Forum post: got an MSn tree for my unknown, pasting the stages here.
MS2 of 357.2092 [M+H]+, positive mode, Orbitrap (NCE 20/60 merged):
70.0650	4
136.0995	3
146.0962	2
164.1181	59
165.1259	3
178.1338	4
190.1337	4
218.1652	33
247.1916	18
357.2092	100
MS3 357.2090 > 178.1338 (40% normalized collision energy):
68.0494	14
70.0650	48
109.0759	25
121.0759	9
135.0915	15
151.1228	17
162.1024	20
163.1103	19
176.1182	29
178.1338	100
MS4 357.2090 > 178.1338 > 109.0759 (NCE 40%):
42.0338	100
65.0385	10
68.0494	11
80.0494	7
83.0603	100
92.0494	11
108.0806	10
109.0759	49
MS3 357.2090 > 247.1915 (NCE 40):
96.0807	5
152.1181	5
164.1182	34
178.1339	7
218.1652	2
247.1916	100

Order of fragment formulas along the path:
C17H27F2N4O2+ -(C7H11F2NO2)-> C10H16N3+ -(C4H7N)-> C6H9N2+
C17H27F2N4O2+ -(C3H4F2O2)-> C14H23N4+
{"formula": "C17H26F2N4O2", "smiles": "C1(N(C)C(=O)COC(F)F)CCN(c2cc(C)nc(C(C)C)n2)CC1"}
